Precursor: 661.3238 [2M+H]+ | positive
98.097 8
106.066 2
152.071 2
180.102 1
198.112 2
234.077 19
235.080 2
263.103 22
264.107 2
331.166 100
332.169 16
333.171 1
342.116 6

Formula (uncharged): C18H22N2O4
Best-matching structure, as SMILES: O=C(O)CN(C(=O)C1CC(=O)N(C2CCCC2)C1)c1ccccc1
MS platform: Bruker timsTOF Pro 2
Energy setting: 40 eV
Collision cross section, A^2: 248.3
